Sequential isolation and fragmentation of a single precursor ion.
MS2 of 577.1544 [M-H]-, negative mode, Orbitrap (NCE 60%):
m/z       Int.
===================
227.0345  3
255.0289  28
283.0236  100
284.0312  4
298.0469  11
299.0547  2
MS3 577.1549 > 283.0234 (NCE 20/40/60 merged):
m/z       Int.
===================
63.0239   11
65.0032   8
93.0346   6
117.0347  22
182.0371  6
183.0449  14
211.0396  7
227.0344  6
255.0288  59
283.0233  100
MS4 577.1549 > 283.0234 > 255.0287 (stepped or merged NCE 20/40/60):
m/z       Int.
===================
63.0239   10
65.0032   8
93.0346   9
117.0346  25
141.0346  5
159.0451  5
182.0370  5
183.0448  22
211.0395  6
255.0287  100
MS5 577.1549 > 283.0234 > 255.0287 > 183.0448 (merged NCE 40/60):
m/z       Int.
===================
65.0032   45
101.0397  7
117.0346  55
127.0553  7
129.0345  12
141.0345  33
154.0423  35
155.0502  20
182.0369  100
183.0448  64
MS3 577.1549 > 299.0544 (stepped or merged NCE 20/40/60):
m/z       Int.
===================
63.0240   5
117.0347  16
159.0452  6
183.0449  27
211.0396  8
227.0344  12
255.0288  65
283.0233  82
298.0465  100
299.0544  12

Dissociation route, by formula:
C27H29O14- -(C12H22O8)-> C15H7O6- -(CO)-> C14H7O5-
C27H29O14- -(C11H18O8)-> C16H11O6-
Q: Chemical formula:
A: C27H30O14
Q: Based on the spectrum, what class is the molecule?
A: Phenylpropanoids and polyketides > Flavonoids > Flavonoid glycosides
Q: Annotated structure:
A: O(c1c(-c2ccc(O)cc2)oc2cc(OC)cc(O)c2c1=O)C1OC(CO)C(O)C1OC1OC(C)C(O)C(O)C1O
